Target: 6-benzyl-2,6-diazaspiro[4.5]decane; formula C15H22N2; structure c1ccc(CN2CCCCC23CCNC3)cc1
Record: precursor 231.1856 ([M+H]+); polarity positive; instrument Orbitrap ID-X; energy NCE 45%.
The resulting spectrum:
over 30%: 91.0539 [C7H7+]
5 to 30%: 124.1119 [C8H14N+], 214.1591 [C15H20N+]
up to 5%: 96.0805 [C6H10N+], 120.0806 [C8H10N+], 122.0962 [C8H12N+], 186.1277 [C13H16N+], 202.1591 [C14H20N+], 203.1544 [C13H19N2+], 231.1857 [C15H23N2+]
